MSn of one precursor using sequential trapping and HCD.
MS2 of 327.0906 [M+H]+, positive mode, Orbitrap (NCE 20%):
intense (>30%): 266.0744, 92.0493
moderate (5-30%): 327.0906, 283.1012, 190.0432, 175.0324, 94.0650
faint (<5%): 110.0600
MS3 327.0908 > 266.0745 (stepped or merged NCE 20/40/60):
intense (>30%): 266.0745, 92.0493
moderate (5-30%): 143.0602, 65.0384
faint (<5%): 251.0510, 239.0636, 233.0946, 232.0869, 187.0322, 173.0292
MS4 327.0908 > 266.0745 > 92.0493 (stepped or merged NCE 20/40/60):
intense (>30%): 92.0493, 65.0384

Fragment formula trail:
C16H15N4O2S+ -(CH3NO2)-> C15H12N3S+ -(C9H6N2S)-> C6H6N+
{"formula": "C16H14N4O2S", "smiles": "O=C(NCc1nccnc1-c1cccs1)OCc1cccnc1"}
